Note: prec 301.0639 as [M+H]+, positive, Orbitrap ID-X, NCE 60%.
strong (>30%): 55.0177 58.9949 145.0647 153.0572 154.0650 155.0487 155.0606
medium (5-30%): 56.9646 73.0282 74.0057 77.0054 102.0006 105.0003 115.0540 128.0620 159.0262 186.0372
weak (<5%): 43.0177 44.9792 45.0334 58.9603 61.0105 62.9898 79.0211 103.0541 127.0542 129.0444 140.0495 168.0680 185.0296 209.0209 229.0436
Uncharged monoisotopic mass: 300.0569
Q: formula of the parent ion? C15H13N2O3S+
Assigned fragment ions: 105.0003 C3H5O2S+, 58.9949 C2H3S+, 55.0177 C3H3O+
Fragment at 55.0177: C3H3O+
Which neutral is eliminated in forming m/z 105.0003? C12H8N2O
Elemental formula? C15H12N2O3S
Unsaturation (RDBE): 11
Functional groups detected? carboxylic acid, thioether, benzene ring
Structural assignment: O=C(O)CCSc1nnc(-c2ccc3ccccc3c2)o1
